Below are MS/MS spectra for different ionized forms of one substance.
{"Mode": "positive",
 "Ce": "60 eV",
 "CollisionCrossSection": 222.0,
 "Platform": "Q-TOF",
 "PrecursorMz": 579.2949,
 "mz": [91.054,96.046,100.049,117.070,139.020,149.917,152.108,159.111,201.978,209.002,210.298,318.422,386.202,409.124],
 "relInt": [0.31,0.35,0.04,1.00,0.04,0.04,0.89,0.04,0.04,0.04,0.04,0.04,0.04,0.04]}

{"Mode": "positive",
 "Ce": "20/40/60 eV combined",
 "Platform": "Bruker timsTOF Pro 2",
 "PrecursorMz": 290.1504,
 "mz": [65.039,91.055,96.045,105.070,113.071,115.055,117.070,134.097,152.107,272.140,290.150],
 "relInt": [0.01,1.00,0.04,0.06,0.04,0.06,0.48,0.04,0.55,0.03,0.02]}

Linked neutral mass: 289.1438 from 579.2949 as [2M+H]+, 289.1431 from 290.1504 as [M+H]+
formula: C15H19N3O3
fragments: from the [M+H]+ precursor, 152.107 C9H14NO+; 117.070 C9H9+; 115.055 C9H7+; 105.070 C8H9+; 91.055 C7H7+
smiles: Cc1cc(CNC(=O)NC(CO)Cc2ccccc2)on1
